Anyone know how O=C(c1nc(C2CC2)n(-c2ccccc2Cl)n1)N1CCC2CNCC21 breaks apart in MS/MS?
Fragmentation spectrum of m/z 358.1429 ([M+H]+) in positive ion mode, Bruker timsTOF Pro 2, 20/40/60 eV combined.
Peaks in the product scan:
96.0818 76 "C6H10N+"; 99.0006 40; 111.0004 50 "C6H4Cl+"; 151.0064 132; 178.0428 34; 220.0638 35 "C11H11ClN3+"; 246.0436 301 "C12H9ClN3O+"; 286.0863 40 "C14H13ClN5+"; 313.1215 106 "C17H18ClN4+"; 340.1337 60 "C18H19ClN5+"; 358.1433 1000 "C18H21ClN5O+"
